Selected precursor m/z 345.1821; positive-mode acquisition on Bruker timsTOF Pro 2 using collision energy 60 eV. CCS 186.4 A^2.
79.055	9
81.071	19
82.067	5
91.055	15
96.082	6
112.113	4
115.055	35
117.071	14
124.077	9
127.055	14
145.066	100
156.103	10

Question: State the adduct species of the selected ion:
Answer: [M+H]+
Question: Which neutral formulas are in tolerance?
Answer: C12H21F5N6 (+0.1 ppm), C18H29ClO4 (-1.8 ppm), C19H30ClFS (+2.2 ppm), C19H24N2O4 (+3.5 ppm); 52 CHNOPSFCl formulas within 10 ppm
Question: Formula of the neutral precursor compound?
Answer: C19H24N2O4
Question: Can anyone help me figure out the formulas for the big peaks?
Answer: 145.066 C10H9O+; 115.055 C9H7+; 81.071 C6H9+
Question: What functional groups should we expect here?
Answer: ester, methoxy, urea, benzene ring, piperidine, furan
Question: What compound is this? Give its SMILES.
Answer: COC(=O)C1CCN(C(=O)NCc2oc3ccccc3c2C)CC1C
Question: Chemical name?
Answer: methyl 3-methyl-1-{[(3-methyl-1-benzofuran-2-yl)methyl]carbamoyl}piperidine-4-carboxylate
